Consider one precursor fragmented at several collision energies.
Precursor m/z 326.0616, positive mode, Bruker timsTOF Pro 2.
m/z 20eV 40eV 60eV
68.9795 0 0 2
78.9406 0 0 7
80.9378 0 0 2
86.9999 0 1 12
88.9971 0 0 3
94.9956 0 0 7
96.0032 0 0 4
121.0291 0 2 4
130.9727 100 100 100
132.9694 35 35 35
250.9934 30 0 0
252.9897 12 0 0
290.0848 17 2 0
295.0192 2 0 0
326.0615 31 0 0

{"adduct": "[M+H]+", "formula": "C15H16ClNO3S", "smiles": "C(CO)N(C)C(=O)c1ccc(OCc2ccc(Cl)s2)cc1", "name": "4-[(5-chlorothiophen-2-yl)methoxy]-N-(2-hydroxyethyl)-N-methylbenzamide"}
